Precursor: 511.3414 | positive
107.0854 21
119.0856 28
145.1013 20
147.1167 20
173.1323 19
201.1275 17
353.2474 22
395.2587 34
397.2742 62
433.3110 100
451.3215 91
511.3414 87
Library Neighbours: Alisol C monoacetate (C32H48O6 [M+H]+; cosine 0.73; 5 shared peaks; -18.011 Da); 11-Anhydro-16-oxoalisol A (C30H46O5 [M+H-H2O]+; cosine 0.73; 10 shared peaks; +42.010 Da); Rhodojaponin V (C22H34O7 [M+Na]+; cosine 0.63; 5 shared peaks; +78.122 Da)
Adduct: [M+Na]+
Formula: C30H48O5
Fragments: 451.3215 C30H43O3+, 433.3110 C30H41O2+, 397.2742 C26H37O3+, 395.2587 C26H35O3+, 353.2474 C24H33O2+, 145.1013 C11H13+, 119.0856 C9H11+, 107.0854 C8H11+
Rdbe: 7
Class: Triterpenoids
Name: alisol F
Smiles: CC1CC(C(O)C(C)(C)O)OC2CC3(C)C(=C12)CC(O)C1C2(C)CCC(=O)C(C)(C)C2CCC13C
Instrument: Orbitrap ID-X
Collision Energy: merged NCE 20/30/60
